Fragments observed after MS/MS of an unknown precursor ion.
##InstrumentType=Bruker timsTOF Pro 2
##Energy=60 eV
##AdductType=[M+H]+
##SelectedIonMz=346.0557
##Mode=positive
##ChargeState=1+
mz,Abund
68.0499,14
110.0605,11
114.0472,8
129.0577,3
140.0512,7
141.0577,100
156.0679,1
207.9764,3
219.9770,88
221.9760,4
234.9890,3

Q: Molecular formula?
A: C16H16BrN3O
Q: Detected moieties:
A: secondary amine, benzene ring, pyridine, aryl bromide
Q: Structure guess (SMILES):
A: Cc1noc(C)c1CNCc1cc(Br)cc2cccnc12
